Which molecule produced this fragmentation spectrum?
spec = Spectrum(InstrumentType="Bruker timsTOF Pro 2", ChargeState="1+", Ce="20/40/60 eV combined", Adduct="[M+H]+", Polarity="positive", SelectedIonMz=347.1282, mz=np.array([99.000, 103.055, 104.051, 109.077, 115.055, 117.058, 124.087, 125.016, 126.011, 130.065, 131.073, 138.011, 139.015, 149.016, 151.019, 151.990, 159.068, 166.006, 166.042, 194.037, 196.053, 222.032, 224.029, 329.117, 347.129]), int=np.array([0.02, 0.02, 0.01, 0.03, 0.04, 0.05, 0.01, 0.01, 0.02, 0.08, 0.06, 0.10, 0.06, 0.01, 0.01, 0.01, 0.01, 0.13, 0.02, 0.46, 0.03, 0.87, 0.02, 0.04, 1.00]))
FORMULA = C17H19ClN4O2
SMILES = CCc1nn(C)cc1NC(=O)c1cc(N2CCCC2=O)ccc1Cl
